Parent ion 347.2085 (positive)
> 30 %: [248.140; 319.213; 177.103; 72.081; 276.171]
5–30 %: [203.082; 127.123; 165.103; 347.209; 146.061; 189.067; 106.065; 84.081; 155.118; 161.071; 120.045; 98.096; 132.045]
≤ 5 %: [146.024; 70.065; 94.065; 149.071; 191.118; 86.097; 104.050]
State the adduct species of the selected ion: [M+H]+. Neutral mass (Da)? 346.2005. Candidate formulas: C10H28ClFN8O2 (+1.3 ppm), C18H26N4O3 (+2.1 ppm), C16H28F2N4S (+2.7 ppm), C17H31ClN2O3 (-3.2 ppm), C16H23FN8 (-5.0 ppm); 28 CHNOPSFCl formulas within 10 ppm. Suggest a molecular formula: C18H26N4O3. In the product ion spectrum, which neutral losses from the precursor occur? CO (carbon monoxide) to 319.213. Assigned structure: CCNC(=O)c1cccc(NC(=O)CN2CCCNC(=O)C2CC)c1. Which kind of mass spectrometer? Bruker timsTOF Pro 2. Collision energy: stepped 20/40/60 eV. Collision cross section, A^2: 185.5.
